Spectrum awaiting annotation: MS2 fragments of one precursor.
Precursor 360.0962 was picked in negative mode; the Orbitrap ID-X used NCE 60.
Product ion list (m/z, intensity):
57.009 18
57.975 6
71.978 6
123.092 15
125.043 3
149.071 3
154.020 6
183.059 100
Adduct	[M+Cl]-
Formula	C15H23N3OS2
Smiles	C1CCC(NC(=S)NNC(=O)c2csc(C)c2CC)CC1
